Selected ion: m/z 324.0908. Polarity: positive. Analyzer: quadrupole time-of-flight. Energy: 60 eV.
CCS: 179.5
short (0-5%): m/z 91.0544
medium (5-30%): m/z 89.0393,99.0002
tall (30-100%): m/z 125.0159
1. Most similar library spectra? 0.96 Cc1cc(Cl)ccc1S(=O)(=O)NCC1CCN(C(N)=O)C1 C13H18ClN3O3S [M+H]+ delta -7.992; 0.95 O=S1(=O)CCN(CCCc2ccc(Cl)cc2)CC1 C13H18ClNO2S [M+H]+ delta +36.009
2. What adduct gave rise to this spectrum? [M+H]+
3. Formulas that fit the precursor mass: C17H19Cl2NO (-2.6 ppm), C18H14ClN3O (+3.0 ppm), C16H18FNOS2 (+6.6 ppm); 65 CHNOPSFCl formulas within 10 ppm
4. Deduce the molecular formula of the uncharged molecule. C18H14ClN3O
5. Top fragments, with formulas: 125.0159 C7H6Cl+; 91.0544 C7H7+; 89.0393 C7H5+
6. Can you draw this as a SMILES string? c1(Cc2ccccc2)nc(C#N)c(NCc2ccccc2Cl)o1
